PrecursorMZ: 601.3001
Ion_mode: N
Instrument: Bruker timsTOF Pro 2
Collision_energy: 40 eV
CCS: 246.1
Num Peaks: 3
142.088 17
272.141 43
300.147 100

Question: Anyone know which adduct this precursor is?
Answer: [2M-H]-
Question: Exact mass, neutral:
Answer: 301.1539
Question: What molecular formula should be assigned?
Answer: C15H19N5O2
Question: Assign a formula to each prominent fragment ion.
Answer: 300.147 C15H18N5O2-, 142.088 C7H12NO2-
Question: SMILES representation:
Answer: O=C(CC1CCCOC1)NCc1ccc(-c2nnn[nH]2)cc1
